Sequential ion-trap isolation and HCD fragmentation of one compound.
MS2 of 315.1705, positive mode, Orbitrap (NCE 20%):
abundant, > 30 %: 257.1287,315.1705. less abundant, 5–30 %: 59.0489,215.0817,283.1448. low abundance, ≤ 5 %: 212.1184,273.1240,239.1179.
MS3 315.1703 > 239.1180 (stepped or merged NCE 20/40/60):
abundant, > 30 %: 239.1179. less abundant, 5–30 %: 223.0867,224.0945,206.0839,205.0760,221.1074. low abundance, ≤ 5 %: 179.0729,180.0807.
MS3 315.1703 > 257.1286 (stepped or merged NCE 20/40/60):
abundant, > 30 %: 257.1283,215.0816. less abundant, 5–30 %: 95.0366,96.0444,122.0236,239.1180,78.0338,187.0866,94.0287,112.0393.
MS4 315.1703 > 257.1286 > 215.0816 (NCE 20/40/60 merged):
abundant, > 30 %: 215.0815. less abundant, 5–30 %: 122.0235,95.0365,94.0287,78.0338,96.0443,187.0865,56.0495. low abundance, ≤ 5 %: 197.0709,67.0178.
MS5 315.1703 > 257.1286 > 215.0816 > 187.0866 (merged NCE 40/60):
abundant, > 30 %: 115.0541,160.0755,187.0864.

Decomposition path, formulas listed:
C18H23N2O3+ -(C3H8O2)-> C15H15N2O+
C18H23N2O3+ -(C3H6O)-> C15H17N2O2+ -(C3H6)-> C12H11N2O2+ -(CO)-> C11H11N2O+
PRECURSOR_TYPE: [M+H]+
Molecular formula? C18H22N2O3
What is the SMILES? O(C)CCOc1cc(C(=O)Nc2ccccc2C(C)C)ccn1
